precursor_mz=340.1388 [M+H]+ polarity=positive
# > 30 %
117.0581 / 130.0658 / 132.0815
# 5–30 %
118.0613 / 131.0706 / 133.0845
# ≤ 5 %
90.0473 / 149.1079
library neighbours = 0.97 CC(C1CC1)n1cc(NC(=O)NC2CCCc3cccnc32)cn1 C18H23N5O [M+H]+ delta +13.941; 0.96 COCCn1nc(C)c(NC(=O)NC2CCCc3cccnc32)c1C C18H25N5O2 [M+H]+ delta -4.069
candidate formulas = C12H26ClN5S2 (-0.9 ppm), C15H16F3N5O (+2.4 ppm), C13H21N7S2 (+4.5 ppm), C11H23FN5O2PS (+6.2 ppm); 48 CHNOPSFCl formulas within 10 ppm
formula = C15H16F3N5O
groups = urea; pyridine; pyrazole; trifluoromethyl
smiles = Cn1cc(NC(=O)NC(c2ccccn2)C2CC2)c(C(F)(F)F)n1
instrument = Bruker timsTOF Pro 2
collision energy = 40 eV
ccs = 171.9
